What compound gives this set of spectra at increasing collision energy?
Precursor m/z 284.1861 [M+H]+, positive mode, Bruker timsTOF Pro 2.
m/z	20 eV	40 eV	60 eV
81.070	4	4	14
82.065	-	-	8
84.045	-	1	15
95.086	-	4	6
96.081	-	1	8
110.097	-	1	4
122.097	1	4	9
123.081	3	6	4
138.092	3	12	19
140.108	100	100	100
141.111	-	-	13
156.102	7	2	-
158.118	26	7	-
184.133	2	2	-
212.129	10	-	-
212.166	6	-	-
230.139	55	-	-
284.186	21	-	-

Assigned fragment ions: 230.139 C11H20NO4+; 212.129 C11H18NO3+; 158.118 C8H16NO2+; 140.108 C8H14NO+; 138.092 C8H12NO+; 84.045 C4H6NO+; 81.070 C6H9+. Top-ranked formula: C15H25NO4. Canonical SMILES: CC(OCC1CC1)C(=O)N1CCCCC1CCC(=O)O. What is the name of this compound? 3-{1-[2-(cyclopropylmethoxy)propanoyl]piperidin-2-yl}propanoic acid.
